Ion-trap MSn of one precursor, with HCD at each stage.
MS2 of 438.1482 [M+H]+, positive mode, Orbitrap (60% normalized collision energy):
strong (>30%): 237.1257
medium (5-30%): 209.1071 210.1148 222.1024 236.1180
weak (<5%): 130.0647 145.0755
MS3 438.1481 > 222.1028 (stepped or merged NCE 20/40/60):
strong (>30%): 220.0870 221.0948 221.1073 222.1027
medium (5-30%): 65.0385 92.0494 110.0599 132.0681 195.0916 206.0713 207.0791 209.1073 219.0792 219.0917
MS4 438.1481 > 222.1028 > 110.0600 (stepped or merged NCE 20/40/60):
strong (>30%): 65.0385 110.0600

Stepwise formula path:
C23H24N3O4S+ -(C9H12O4S)-> C14H12N3+
What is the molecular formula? C23H23N3O4S
Compound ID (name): 3,4-DIMETHOXY-N-(2-METHYL-5-{7-METHYLIMIDAZO[1,2-A]PYRIDIN-2-YL}PHENYL)BENZENE-1-SULFONAMIDE
Can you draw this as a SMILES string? COc1ccc(S(=O)(=O)Nc2cc(-c3cn4ccc(C)cc4n3)ccc2C)cc1OC
